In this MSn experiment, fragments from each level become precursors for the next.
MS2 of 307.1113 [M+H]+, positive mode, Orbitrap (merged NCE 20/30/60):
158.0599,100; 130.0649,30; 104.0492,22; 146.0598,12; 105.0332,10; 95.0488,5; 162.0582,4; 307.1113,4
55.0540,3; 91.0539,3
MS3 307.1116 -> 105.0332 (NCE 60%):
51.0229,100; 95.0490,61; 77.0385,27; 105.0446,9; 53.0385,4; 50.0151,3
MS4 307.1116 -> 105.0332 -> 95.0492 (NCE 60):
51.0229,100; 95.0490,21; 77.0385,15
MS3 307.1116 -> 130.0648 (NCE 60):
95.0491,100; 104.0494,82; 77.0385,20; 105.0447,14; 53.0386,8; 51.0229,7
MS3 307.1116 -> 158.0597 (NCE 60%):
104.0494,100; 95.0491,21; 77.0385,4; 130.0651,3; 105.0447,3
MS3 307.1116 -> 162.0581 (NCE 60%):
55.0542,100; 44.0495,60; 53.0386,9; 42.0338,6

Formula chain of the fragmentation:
C15H19N2O3S+ -(C6H11NO3S)-> C9H8N+
C15H19N2O3S+ -(C5H11NO2S)-> C10H8NO+
C15H19N2O3S+ -(C9H7NO)-> C6H12NO2S+
Question: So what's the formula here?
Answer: C15H18N2O3S
Question: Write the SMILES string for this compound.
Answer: CN(Cc1cnc(-c2ccccc2)o1)C1CCS(=O)(=O)C1
